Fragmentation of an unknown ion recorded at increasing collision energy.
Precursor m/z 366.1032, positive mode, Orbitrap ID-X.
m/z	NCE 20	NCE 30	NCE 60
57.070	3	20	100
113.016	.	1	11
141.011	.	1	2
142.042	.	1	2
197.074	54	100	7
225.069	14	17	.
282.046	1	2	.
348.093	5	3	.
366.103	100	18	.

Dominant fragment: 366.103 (C17H21ClN3O2S+) at low energy, 57.070 (C4H9+) at high energy.
The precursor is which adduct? [M+H]+. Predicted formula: C17H20ClN3O2S. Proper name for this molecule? N-(4-{[(3-chloro-4-methylphenyl)carbamoyl]methyl}-1,3-thiazol-2-yl)-2,2-dimethylpropanamide. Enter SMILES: Cc1ccc(NC(=O)Cc2csc(NC(=O)C(C)(C)C)n2)cc1Cl.
